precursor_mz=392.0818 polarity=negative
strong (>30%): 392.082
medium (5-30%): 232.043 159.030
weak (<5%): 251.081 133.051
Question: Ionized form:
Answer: [M-H]-
Question: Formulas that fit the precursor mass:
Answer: C19H15N5O3S (-1.2 ppm), C13H14F3N5O6 (-1.4 ppm), C15H17F2NO9 (+4.9 ppm); 84 CHNOPSFCl formulas within 5 ppm
Question: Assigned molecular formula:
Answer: C19H15N5O3S
Question: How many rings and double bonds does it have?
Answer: 15
Question: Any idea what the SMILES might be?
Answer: O=C(Nc1nc2ccncc2[nH]1)c1ccc(NS(=O)(=O)c2ccccc2)cc1
Question: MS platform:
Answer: Orbitrap ID-X
Question: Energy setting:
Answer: NCE 20%
